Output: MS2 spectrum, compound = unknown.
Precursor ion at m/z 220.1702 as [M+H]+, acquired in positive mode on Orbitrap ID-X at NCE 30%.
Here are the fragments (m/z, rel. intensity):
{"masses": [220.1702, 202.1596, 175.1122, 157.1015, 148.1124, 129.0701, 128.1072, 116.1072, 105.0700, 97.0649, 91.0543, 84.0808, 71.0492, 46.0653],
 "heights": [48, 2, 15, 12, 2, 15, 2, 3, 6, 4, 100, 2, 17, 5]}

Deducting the [M+H]+ adduct from the precursor gives 220.1702 - 1.0073 = 219.1629 Da.
2 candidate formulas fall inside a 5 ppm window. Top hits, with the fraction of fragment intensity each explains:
C11H22FNO2 -2.4 ppm, 15%
C14H21NO +2.8 ppm, 85%
Assigned: C14H21NO; ppm error +2.8; rings + double bonds 5.
Peak-by-peak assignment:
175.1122 C12H15O+, loss of dimethylamine or ethylamine (C2H7N)
157.1015 C12H13+, loss of C2H9NO
129.0701 C10H9+, loss of C4H13NO
105.0700 C8H9+, loss of C6H13NO
91.0543 C7H7+, loss of C7H15NO; benzyl/tropylium
71.0492 C4H7O+, loss of C10H15N
46.0653 C2H8N+, loss of C12H14O
Cleaved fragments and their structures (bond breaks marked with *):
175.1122 *C(Cc1ccccc1)C1CCCO1
105.0700 *C(*)Cc1ccccc1
91.0543 *Cc1ccccc1
71.0492 *C1CCCO1
The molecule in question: Zylofuramine (C14H21NO), SMILES C1CCOC1C(Cc1ccccc1)NCC.
